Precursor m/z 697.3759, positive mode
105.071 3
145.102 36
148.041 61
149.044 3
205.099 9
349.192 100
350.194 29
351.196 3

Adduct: [2M+H]+
Formula: C22H24N2O2
Fragments: 349.192 C22H25N2O2+, 205.099 C11H13N2O2+, 148.041 C8H6NO2+, 145.102 C11H13+
Smiles: Cc1ccccc1C1CC(N(C(=O)c2ccc(C(N)=O)cc2)C2CC2)C1
Name: N1-cyclopropyl-N1-[3-(2-methylphenyl)cyclobutyl]benzene-1,4-dicarboxamide
Instrument: Bruker timsTOF Pro 2
Collision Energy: 20/40/60 eV combined
Ccs: 270.4
